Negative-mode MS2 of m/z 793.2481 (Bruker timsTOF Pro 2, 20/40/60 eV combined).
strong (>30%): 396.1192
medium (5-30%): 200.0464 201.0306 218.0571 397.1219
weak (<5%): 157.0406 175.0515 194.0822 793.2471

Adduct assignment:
[2M-H]-
State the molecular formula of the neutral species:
C20H19N3O6
Major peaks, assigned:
396.1192 C20H18N3O6-, 218.0571 C10H8N3O3-, 201.0306 C10H5N2O3-, 200.0464 C10H6N3O2-, 194.0822 C10H12NO3-
Annotation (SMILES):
COc1cccc(C(CC(=O)O)NC(=O)Cn2c(=O)[nH]c3ccccc3c2=O)c1
